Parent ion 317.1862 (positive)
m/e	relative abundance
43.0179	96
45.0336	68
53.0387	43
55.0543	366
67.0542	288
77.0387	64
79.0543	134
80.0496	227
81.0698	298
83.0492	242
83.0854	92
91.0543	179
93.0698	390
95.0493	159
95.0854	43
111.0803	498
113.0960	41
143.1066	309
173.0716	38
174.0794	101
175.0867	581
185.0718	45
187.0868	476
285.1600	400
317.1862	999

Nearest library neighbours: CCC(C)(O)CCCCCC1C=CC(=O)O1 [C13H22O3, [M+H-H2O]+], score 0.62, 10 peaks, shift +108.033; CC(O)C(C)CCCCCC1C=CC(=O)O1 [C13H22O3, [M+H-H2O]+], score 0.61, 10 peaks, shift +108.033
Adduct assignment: [M+H]+
Possible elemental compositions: C10H26ClFN6O2 (-0.2 ppm), C18H24N2O3 (+0.7 ppm), C16H26F2N2S (+1.4 ppm), C11H24N8OS (-1.4 ppm), C13H27F3N2OS (-2.2 ppm); 14 CHNOPSFCl formulas within 5 ppm
Provide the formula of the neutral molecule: C18H24N2O3
Write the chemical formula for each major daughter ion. 285.1600 C17H21N2O2+, 187.0868 C11H11N2O+, 175.0867 C10H11N2O+, 111.0803 C7H11O+, 93.0698 C7H9+
2D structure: COCC(Nc1ccc2nc(C3CC3)oc2c1)C1CCOCC1
Which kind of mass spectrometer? Orbitrap ID-X
Energy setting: stepped or merged NCE 20/30/60
